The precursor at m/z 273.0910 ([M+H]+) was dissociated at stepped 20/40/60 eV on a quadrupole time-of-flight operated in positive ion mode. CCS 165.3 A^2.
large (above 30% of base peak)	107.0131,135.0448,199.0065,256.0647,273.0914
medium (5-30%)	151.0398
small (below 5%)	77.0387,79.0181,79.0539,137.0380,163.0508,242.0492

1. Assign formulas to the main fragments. 256.0647 C11H14NO4S+, 199.0065 C8H7O4S+, 137.0380 C3H9N2O2S+, 135.0448 C8H7O2+, 107.0131 C6H3O2+
2. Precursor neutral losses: H3N (ammonia) to 256.0647
3. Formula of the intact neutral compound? C11H16N2O4S
4. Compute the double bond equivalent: 5
5. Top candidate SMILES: CN(CCN)S(=O)(=O)c1ccc2c(c1)OCCO2
